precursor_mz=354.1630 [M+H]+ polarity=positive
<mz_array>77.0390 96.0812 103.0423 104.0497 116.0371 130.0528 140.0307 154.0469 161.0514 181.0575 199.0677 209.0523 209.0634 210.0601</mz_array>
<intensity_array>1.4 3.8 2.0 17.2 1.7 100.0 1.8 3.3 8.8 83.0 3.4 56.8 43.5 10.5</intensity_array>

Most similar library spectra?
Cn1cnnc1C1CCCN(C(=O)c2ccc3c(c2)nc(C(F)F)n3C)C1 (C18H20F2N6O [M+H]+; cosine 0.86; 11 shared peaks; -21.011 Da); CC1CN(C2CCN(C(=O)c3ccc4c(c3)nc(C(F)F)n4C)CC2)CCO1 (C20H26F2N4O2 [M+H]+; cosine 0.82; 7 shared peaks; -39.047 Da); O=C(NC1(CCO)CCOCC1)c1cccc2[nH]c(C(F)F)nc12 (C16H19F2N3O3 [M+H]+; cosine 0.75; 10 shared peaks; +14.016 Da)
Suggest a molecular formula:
C17H21F2N3O3
Structure, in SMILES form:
COC1(CO)CCCN(C(=O)c2ccc3c(c2)nc(C(F)F)n3C)C1
Which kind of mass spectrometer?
Bruker timsTOF Pro 2
Collision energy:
60 eV
Collision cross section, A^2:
183.2
